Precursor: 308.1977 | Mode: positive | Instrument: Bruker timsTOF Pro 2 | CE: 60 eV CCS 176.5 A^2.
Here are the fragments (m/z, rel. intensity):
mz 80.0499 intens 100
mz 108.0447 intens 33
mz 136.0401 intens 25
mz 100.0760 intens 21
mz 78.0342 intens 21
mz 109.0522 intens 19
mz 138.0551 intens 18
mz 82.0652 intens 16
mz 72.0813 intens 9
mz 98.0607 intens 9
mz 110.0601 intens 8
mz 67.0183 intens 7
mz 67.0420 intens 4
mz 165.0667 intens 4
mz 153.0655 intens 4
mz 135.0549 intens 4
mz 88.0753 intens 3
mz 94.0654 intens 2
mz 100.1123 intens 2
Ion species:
[M+H]+
Molecular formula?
C16H25N3O3
SMILES:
CC(C)CN1CCOC(CNC(=O)c2ccn(C)c(=O)c2)C1
